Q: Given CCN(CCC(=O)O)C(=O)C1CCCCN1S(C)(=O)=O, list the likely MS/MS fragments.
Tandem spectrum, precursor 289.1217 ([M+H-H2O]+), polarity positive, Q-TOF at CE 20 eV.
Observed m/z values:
high [>30%]: 162.059 [C6H12NO2S+] 207.113 [C11H15N2O2+] 207.132. mid [5-30%]: 124.064 [C6H8N2O+]. low [<5%]: 45.006.
Ion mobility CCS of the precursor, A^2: 163.3
